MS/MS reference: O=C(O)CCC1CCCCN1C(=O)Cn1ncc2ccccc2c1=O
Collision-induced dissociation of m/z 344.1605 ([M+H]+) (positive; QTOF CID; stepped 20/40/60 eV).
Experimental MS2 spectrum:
STRONG (over 30%) at m/z 159.0563 / 187.0515.
MEDIUM (5 to 30%) at m/z 104.0504 / 132.0454 / 158.1185.
WEAK (up to 5%) at m/z 130.0310 / 140.1082 / 344.1616.
CCS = 177.2
